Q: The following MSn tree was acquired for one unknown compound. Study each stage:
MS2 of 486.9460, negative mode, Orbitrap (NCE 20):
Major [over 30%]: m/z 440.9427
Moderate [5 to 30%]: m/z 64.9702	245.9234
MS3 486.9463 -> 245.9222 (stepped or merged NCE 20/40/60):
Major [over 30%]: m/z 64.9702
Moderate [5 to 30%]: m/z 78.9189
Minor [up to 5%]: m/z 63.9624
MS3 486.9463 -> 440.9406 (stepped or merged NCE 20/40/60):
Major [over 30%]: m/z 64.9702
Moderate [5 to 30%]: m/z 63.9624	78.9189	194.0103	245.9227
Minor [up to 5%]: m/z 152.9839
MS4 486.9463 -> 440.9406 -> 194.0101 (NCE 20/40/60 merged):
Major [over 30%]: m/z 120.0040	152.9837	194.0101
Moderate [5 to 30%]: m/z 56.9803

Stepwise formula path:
C17H16BrN2O4S3- -(C10H11NO2S2)-> C7H5BrNO2S-
C17H16BrN2O4S3- -(CH2O2)-> C16H14BrN2O2S3- -(C7H6BrNO2S)-> C9H8NS2-
Adduct	[M+HCOO]-
Formula	C16H15BrN2O2S3
Smiles	Cc1nc(-c2cc(S(=O)(=O)NCc3ccc(Br)cc3)c(C)s2)cs1
